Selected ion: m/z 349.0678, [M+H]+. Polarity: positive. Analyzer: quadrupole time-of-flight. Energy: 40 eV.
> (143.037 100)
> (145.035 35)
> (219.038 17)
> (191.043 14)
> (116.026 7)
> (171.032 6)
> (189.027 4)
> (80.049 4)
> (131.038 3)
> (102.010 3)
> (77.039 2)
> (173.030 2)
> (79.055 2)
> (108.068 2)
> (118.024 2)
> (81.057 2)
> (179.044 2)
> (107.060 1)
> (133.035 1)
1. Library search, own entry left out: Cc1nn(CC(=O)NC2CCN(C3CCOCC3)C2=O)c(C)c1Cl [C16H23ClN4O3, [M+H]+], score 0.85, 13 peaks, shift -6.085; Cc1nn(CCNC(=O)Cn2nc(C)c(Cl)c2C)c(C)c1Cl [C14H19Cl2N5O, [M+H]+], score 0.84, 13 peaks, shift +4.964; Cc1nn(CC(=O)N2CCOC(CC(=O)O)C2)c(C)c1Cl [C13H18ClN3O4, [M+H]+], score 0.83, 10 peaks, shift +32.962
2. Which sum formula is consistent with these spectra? C13H12ClF3N4O2
3. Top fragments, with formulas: 219.038 C8H6F3N2O2+; 191.043 C7H6F3N2O+; 171.032 C7H8ClN2O+; 143.037 C6H8ClN2+; 80.049 C5H6N+
4. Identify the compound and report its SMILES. Cc1nn(CC(=O)Nc2cc(C(F)(F)F)c[nH]c2=O)c(C)c1Cl
